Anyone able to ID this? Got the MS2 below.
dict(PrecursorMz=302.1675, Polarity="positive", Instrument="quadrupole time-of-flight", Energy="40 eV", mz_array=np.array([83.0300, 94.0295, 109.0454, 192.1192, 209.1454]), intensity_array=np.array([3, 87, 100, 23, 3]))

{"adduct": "[M+H]+", "neutral_mass": "301.1590", "fragments": "192.1192 C12H15FN+, 109.0454 C7H6F+, 94.0295 C5H4NO+", "diagnostic_ions": "109.0454 = fluorobenzyl", "formula": "C17H20FN3O", "rdbe": "9", "groups": "amide, tertiary amine, benzene ring, piperidine, aryl fluoride", "smiles": "O=C(NC1CCN(Cc2ccc(F)cc2)CC1)c1cc[nH]c1"}
